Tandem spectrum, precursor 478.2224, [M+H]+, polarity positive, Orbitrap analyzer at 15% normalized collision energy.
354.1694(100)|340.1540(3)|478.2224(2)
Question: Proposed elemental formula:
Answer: C28H31NO6
Question: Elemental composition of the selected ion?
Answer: C28H32NO6+
Question: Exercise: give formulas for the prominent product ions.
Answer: 354.1694 C21H24NO4+; 340.1540 C20H22NO4+
Question: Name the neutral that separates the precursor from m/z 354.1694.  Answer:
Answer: C7H8O2
Question: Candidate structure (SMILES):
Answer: COc1ccc(C2C(C(=O)OCCOc3ccccc3)=C(C)NC3=C2C(=O)CC(C)(C)C3)cc1O
